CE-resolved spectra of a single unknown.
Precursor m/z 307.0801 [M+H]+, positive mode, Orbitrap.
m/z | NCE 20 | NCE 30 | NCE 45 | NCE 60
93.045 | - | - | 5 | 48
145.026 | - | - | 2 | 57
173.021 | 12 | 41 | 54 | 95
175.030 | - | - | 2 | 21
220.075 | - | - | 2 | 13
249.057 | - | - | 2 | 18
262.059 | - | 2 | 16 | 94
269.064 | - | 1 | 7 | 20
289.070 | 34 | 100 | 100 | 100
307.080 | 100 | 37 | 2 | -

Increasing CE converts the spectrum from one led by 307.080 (C14H10F3N4O+) to one led by 289.070 (C14H8F3N4+).
Formula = C14H9F3N4O
Name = N-{[1,2,4]TRIAZOLO[4,3-A]PYRIDIN-8-YL}-3-(TRIFLUOROMETHYL)BENZAMIDE
Smiles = O=C(Nc1cccn2cnnc12)c1cccc(C(F)(F)F)c1
